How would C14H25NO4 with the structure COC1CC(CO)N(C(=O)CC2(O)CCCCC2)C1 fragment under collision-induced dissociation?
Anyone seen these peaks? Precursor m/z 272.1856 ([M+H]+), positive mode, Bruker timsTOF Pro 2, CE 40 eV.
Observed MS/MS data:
# strong, 30-100%
82.065 / 95.086 / 100.076 / 132.102
# medium, 5-30%
80.050 / 81.070 / 82.029 / 98.060 / 100.040 / 114.055 / 114.092 / 236.165
